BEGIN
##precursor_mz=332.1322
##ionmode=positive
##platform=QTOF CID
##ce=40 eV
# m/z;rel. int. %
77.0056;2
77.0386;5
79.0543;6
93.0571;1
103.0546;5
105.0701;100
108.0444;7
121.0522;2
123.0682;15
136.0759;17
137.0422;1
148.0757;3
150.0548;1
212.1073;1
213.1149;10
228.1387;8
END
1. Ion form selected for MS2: [M+H]+
2. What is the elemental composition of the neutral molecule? C18H21NO3S
3. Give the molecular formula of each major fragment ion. 136.0759 C8H10NO+; 123.0682 C7H9NO+; 108.0444 C6H6NO+; 105.0701 C8H9+; 103.0546 C8H7+; 79.0543 C6H7+; 77.0386 C6H5+
4. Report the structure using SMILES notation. COc1ccccc1NC(=O)C(C)S(=O)Cc1cccc(C)c1
